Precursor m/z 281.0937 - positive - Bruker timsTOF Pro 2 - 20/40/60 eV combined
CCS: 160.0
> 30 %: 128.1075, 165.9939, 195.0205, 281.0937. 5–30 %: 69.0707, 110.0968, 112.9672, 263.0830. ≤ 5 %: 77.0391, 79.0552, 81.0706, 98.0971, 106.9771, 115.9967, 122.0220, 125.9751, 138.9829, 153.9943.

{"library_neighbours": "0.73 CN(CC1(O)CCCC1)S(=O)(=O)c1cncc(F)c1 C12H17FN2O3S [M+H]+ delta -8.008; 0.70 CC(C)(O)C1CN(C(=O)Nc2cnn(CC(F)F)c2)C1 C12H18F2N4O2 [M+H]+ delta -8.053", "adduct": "[M+H]+", "formula": "C11H15F3N2OS", "fragments": "263.0830 C11H14F3N2S+; 195.0205 C6H6F3N2S+; 165.9939 C5H3F3NS+; 128.1075 C7H14NO+; 110.0968 C7H12N+", "neutral_losses": "H2O (water) to 263.0830", "name": "2-(1-{[5-(trifluoromethyl)-1,3-thiazol-2-yl]methyl}azetidin-3-yl)propan-2-ol", "smiles": "c1nc(CN2CC(C(C)(C)O)C2)sc1C(F)(F)F"}
